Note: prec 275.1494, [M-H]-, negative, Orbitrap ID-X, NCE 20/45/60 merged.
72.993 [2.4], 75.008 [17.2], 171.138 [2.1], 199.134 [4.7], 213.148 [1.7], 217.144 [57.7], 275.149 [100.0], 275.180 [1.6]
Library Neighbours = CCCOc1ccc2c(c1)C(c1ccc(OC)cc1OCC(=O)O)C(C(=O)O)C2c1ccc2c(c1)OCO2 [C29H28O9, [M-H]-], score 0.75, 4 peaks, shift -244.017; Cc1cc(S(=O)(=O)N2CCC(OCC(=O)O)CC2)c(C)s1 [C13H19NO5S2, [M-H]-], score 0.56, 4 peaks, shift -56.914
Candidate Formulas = C12H19F3N4 (+1.8 ppm), C13H24O6 (-2.2 ppm), C9H20F4N4O (-2.3 ppm), C10H16N10 (+2.7 ppm); 6 CHNOPSFCl formulas within 5 ppm
Formula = C13H24O6
Fragments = 217.144 C11H21O4-; 199.134 C11H19O3-; 75.008 C2H3O3-
Smiles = O=C(O)COCCCCCCCCCOCC(=O)O
